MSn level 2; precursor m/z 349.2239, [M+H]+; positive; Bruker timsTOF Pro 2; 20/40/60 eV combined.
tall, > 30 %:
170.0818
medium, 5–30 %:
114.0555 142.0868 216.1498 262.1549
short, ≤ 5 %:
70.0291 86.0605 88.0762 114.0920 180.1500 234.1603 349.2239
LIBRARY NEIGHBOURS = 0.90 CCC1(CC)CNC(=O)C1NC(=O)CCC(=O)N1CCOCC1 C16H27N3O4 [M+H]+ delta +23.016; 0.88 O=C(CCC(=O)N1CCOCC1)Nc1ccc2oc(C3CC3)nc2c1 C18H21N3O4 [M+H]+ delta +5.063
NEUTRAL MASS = 348.2161
FORMULA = C18H28N4O3
FRAGMENTS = 262.1549 C14H20N3O2+; 234.1603 C13H20N3O+; 216.1498 C13H18N3+; 170.0818 C8H12NO3+; 142.0868 C7H12NO2+; 114.0555 C5H8NO2+; 88.0762 C4H10NO+; 70.0291 C3H4NO+
RDBE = 7
SMILES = C1CN(C(=O)CCC(=O)Nc2cc(CC3CCCCC3)n[nH]2)CCO1
